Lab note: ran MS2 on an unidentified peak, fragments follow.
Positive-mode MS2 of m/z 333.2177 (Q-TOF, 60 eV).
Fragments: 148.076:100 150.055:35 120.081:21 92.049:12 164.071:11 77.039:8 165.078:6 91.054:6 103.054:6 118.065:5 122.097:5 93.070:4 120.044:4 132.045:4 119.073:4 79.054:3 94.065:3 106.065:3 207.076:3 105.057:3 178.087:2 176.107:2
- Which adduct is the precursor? [M+H]+
- Formula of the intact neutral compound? C19H28N2O3
- Exam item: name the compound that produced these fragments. (cyclohexylcarbamoyl)methyl 4-(diethylamino)benzoate
- Elucidated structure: CCN(CC)c1ccc(C(=O)OCC(=O)NC2CCCCC2)cc1
